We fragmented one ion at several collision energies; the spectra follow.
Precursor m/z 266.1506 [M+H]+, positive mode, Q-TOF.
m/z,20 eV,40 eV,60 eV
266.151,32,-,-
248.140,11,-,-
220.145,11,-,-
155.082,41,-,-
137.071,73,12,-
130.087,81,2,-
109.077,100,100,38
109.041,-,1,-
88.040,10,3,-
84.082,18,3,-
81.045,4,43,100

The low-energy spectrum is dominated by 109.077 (C6H9N2+), the high-energy spectrum by 81.045 (C4H5N2+).
1. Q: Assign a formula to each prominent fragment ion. 248.140 C13H18N3O2+, 220.145 C12H18N3O+, 137.071 C7H9N2O+, 130.087 C6H12NO2+, 109.077 C6H9N2+, 84.082 C5H10N+, 81.045 C4H5N2+
2. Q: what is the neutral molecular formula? C13H19N3O3
3. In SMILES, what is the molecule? CCn1ccc(CC(=O)N(CC(=O)O)C2CCC2)n1
